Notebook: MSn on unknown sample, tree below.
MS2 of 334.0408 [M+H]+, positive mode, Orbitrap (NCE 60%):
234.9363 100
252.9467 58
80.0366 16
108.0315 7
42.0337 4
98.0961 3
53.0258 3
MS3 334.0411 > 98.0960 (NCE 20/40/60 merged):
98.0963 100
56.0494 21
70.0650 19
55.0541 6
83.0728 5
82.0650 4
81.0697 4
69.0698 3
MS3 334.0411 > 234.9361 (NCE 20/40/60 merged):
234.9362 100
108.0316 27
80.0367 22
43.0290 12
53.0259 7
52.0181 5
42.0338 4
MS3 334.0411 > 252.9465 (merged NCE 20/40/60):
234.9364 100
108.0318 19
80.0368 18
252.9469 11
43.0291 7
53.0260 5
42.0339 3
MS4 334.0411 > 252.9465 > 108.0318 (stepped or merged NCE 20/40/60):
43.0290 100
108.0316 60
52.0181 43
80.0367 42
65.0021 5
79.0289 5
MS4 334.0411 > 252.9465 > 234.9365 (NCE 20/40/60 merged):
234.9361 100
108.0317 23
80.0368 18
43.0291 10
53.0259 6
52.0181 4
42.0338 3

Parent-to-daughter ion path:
C11H17IN3O+ -(C5H5IN2O)-> C6H12N+
C11H17IN3O+ -(C6H13N)-> C5H4IN2O+
formula	C11H16IN3O
smiles	CC1CCCN(C(=O)c2nn(C)cc2I)C1
